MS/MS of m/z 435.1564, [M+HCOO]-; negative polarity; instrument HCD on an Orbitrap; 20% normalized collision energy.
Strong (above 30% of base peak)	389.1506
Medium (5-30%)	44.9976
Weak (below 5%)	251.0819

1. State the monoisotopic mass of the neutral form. 390.1580
2. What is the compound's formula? C23H22N2O4
3. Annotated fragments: 389.1506 C23H21N2O4-, 251.0819 C15H11N2O2-
4. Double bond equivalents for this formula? 14
5. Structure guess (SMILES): O=C(Nc1cccc(NC(=O)c2c(OC)cccc2OC)c1)c1ccccc1C
